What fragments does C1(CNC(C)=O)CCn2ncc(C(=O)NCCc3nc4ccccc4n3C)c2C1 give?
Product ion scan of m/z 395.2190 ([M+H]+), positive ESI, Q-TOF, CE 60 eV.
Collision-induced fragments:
[131.0620,15], [137.0066,26],
[138.0143,36], [145.0774,17],
[159.0928,100], [161.0717,97],
[202.0984,99]
CCS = 191.1
